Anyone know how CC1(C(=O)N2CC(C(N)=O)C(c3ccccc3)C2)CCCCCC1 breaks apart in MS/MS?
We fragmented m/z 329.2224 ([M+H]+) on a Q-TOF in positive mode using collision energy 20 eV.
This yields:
69.0704 (6) [C5H9+] | 111.1173 (100) [C8H15+] | 174.0917 (3) [C11H12NO+] | 189.1025 (3) [C11H13N2O+] | 191.1182 (26) [C11H15N2O+] | 329.2228 (18) [C20H29N2O2+]
CCS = 180.2
